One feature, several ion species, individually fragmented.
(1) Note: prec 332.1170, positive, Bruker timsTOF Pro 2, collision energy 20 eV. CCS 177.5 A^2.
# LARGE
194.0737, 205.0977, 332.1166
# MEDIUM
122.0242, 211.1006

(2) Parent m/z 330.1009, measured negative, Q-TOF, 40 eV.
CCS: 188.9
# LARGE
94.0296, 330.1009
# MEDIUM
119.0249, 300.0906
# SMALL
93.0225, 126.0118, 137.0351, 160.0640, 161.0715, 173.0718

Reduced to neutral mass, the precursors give 331.1097 from 332.1170 as [M+H]+; 331.1082 from 330.1009 as [M-H]-.
{"formula": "C17H18ClN3O2", "fragments": "from the [M+H]+ precursor, 211.1006 C11H16ClN2+, 205.0977 C11H13N2O2+, 194.0737 C11H13ClN+, 122.0242 C6H4NO2+", "name": "N-[1-(2-chlorophenyl)piperidin-3-yl]-6-hydroxypyridine-3-carboxamide", "smiles": "O=C(NC1CCCN(c2ccccc2Cl)C1)c1ccc(O)nc1"}
